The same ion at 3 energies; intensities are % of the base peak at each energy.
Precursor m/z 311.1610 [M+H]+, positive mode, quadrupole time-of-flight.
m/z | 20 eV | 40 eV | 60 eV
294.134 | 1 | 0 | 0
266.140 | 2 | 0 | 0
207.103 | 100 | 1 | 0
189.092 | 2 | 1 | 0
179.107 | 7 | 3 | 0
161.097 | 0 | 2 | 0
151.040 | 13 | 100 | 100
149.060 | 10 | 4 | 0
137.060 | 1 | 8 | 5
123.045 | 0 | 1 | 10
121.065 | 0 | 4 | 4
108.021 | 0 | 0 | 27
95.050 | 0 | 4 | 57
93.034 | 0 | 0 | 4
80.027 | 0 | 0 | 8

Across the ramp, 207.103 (C12H15O3+) is the base peak at the low end and 151.040 (C8H7O3+) at the high end.
formula: C15H22N2O5
smiles: COc1ccc(C(=O)NCC(O)C(N)=O)c(OCC(C)C)c1
